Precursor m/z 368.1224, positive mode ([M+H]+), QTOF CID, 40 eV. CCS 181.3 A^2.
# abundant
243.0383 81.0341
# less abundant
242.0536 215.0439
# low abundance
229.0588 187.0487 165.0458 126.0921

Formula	C17H16F3N3O3
Groups	amide; benzene ring; furan; imidazole; trifluoromethyl
Smiles	CCN(Cc1ccoc1)C(=O)c1ccc2[nH]c(=O)n(CC(F)(F)F)c2c1
